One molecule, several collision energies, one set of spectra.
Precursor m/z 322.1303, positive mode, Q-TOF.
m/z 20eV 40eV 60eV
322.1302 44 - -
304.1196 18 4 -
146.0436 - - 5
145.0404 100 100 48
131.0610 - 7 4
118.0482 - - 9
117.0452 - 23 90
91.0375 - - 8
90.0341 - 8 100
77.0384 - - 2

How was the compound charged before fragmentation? [M+H]+
Annotated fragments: 304.1196 C17H14N5O+, 145.0404 C8H5N2O+, 117.0452 C7H5N2+
What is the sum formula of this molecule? C17H15N5O2
Annotation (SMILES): Cc1ccc(-c2n[nH]c(NC(=O)c3cccc4cn[nH]c34)c2C)o1
Structure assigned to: N-[4-methyl-3-(5-methylfuran-2-yl)-1H-pyrazol-5-yl]-1H-indazole-7-carboxamide
